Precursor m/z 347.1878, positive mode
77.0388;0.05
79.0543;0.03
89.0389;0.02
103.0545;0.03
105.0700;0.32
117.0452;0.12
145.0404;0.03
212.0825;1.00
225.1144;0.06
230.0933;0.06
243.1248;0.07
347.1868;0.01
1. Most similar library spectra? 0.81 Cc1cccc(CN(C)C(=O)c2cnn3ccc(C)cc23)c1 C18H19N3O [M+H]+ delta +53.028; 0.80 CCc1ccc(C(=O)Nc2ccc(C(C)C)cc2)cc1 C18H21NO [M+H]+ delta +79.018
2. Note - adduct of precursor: [M+H]+
3. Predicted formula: C21H22N4O
4. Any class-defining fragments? 77.0388 = phenyl
5. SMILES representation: CN(CCc1ccccc1)C(=O)c1nc(C2CC2)n(-c2ccccc2)n1
6. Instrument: Bruker timsTOF Pro 2
7. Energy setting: 40 eV
8. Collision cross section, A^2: 181.1
